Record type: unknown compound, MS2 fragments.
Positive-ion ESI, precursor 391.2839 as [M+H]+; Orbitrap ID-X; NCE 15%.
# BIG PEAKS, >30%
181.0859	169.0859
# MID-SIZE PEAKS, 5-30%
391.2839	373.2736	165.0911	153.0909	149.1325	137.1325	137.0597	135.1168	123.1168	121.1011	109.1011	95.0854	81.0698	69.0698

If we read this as [M+H]+, the neutral should be 391.2839 - 1.0073 = 390.2766 Da.
Note: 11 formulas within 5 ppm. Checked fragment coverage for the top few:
C22H40F2OS -0.4 ppm, 91%
C24H38O4 -1.0 ppm, 100%
C18H39N4O3P +1.7 ppm, 68%
Checked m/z 137.0597 again - fits C8H9O2+ under C24H38O4, nothing fits under C22H40F2OS.
C24H38O4 accounts for the largest share of fragment intensity and is selected (-1.0 ppm, RDBE 6).
Formulas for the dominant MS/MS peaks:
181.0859 C10H13O3+, loss of C14H26O
169.0859 C9H13O3+, loss of C15H26O
109.1011 C8H13+, loss of C16H26O4
95.0854 C7H11+, loss of C17H28O4
81.0698 C6H9+, loss of C18H30O4
Here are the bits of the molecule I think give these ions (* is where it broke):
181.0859 *CC1C(*)C(OC)=C(OC)C(=O)C1C
95.0854 *CCC=C(C)CC*
81.0698 *CCC=C(C)C
Biosynthetic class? Terpenoids; Meroterpenoids; Prenyl quinone meroterpenoids
Which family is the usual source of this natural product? Polyporaceae
The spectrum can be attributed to antroquinonol, C24H38O4, COC1=C(OC)C(O)C(CC=C(C)CCC=C(C)CCC=C(C)C)C(C)C1=O.
